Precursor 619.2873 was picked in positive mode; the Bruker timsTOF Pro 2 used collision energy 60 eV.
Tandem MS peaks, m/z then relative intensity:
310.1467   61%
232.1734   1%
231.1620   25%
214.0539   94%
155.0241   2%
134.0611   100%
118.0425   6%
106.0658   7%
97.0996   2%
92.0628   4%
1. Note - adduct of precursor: [2M+H]+
2. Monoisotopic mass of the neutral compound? 309.1399
3. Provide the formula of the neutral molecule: C16H23NO3S
4. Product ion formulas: 310.1467 C16H24NO3S+; 214.0539 C9H12NO3S+; 134.0611 C8H8NO+; 118.0425 C8H6O+; 106.0658 C7H8N+
5. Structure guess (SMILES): CS(=O)(=O)Cc1ccc(C(=O)NC2CCCCCC2)cc1
